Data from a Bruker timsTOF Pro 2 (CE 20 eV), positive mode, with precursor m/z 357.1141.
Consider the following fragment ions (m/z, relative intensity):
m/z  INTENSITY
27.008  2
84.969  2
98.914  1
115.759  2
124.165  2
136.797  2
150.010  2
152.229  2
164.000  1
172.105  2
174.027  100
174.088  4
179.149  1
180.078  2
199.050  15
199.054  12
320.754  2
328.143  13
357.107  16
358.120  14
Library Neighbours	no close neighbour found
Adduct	[M+Na]+
Formula	C16H16F2N4O2
Fragments	174.027 C6H5N3NaO2+
Name	1-cyclopropyl-1-[(2,6-difluorophenyl)methyl]-3-(4-methyl-3-oxo-3,4-dihydropyrazin-2-yl)urea
Smiles	Cn1ccnc(NC(=O)N(Cc2c(F)cccc2F)C2CC2)c1=O
